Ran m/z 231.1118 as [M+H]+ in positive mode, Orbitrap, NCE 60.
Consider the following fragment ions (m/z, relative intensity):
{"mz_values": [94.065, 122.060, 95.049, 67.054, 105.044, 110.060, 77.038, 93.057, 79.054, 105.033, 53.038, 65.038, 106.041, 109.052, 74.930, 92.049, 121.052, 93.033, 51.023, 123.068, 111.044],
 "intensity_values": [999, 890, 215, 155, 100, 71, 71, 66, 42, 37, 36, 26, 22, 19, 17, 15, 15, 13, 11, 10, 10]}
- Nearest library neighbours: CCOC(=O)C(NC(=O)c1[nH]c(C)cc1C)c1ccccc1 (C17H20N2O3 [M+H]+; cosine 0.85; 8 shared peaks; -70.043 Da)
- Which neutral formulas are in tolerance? C8H15ClN6 (-0.6 ppm), C8H14F4N2O (+1.3 ppm), C10H18ClF3 (-1.7 ppm), C6H11FN8O (+2.3 ppm), C13H14N2O2 (-4.4 ppm)
- Which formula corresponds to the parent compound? C13H14N2O2
- Structurally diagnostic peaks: 77.038 = phenyl
- SMILES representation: Nc1ccc(O)c(Cc2cc(N)ccc2O)c1
- What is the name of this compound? 2,2'-Methylenebis(4-aminophenol)
